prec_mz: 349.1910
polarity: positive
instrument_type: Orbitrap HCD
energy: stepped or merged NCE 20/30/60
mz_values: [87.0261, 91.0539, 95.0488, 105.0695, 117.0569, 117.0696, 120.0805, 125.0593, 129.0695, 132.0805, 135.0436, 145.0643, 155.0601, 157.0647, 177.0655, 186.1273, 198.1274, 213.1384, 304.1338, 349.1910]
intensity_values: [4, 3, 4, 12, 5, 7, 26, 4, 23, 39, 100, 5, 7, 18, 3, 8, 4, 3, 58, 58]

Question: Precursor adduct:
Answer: [M+H]+
Question: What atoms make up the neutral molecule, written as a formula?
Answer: C22H24N2O2
Question: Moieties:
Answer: amide; methoxy; benzene ring; indole
Question: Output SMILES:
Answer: CCCn1cc2c3c(cccc31)CN(C(=O)c1ccc(OC)cc1)CC2
